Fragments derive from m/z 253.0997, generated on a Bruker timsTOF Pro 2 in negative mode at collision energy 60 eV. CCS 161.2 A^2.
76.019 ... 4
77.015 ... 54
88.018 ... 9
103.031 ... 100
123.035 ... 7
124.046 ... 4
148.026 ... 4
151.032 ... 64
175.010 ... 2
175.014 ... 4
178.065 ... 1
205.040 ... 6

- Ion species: [M-H]-
- Formulas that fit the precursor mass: C12H15FN2O3 (+1.2 ppm), C14H19ClO2 (-1.5 ppm), C10H17F3N2S (+2.1 ppm); 19 CHNOPSFCl formulas within 10 ppm
- Molecular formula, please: C12H15FN2O3
- What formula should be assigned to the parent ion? C12H14FN2O3-
- Number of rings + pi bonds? 6
- SMILES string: COC(=O)Nc1ccc(NC(=O)C(C)C)cc1F
- What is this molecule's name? methyl N-[2-fluoro-4-(2-methylpropanamido)phenyl]carbamate
